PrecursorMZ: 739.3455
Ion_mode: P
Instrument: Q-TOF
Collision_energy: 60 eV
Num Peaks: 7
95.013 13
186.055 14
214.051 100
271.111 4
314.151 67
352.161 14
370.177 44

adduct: [2M+H]+
formula: C20H23N3O4
precursor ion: C40H47N6O8+
smiles: CCC(=O)N1CCCN(C(=O)c2cccc(NC(=O)c3ccco3)c2)CC1
